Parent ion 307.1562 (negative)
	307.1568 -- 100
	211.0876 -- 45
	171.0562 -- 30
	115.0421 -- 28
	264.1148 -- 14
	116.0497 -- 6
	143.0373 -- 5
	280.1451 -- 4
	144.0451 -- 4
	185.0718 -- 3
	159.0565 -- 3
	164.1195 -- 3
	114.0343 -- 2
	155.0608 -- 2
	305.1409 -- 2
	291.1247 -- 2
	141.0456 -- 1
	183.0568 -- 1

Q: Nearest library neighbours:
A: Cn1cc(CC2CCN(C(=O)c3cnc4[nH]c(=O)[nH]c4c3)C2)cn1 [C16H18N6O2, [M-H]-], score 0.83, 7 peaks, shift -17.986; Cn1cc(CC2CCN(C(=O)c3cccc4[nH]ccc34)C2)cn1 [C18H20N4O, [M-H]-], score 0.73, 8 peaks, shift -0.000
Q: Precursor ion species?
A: [M-H]-
Q: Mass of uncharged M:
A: 308.1637
Q: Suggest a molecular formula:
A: C18H20N4O
Q: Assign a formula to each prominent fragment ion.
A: 264.1148 C16H14N3O-, 211.0876 C13H11N2O-, 171.0562 C10H7N2O-, 116.0497 C8H6N-, 115.0421 C8H5N-
Q: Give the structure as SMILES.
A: c1(C(=O)N2CCC(Cc3cnn(C)c3)C2)ccc2cc[nH]c2c1
Q: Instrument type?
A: Bruker timsTOF Pro 2
Q: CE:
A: 40 eV
Q: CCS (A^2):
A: 170.0
